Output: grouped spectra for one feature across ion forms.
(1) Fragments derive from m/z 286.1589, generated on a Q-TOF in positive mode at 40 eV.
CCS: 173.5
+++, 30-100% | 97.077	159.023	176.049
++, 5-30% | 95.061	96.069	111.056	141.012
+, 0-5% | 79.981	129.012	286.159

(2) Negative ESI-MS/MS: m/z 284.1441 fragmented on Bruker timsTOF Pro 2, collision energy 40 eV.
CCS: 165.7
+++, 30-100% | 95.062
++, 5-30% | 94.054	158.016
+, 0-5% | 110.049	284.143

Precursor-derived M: 285.1516 from 286.1589 as [M+H]+, 285.1514 from 284.1441 as [M-H]-.
Candidate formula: C13H23N3O2S
Assigned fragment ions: from the [M+H]+ precursor, 141.012 C5H5N2OS+, 97.077 C5H9N2+, 96.069 C5H8N2+, 95.061 C5H7N2+
Top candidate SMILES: CCC1CCCC(NS(=O)(=O)c2c(C)n[nH]c2C)C1
